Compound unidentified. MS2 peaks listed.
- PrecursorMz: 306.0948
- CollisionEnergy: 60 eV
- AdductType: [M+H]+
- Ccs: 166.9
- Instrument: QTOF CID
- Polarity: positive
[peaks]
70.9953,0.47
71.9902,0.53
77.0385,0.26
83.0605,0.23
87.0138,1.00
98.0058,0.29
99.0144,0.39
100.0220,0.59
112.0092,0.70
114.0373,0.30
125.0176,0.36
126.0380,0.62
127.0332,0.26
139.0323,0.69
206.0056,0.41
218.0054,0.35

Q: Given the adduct [M+H]+, what is the neutral mass? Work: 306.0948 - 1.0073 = 305.0875 Da.
Within 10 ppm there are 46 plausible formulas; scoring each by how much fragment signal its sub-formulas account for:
C9H13F2N7OS +1.6 ppm, 100%
C11H19N3O3S2 +2.4 ppm, 100%
C12H12FN7S +5.3 ppm, 100%
C11H19N3O3S2 or C12H12FN7S? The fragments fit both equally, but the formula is C11H19N3O3S2 (+2.4 ppm, RDBE 4).
Formulas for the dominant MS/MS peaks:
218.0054 C6H8N3O2S2+, loss of C5H12O
206.0056 C5H8N3O2S2+, loss of C6H12O
100.0220 C4H6NS+, loss of C7H14N2O3S
99.0144 C4H5NS+, loss of C7H15N2O3S
98.0058 C4H4NS+, loss of C7H16N2O3S
77.0385 C6H5+, loss of C5H15N3O3S2
Best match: Cc1nc(N(CCCCO)C2CC2)sc1S(N)(=O)=O [C11H19N3O3S2]
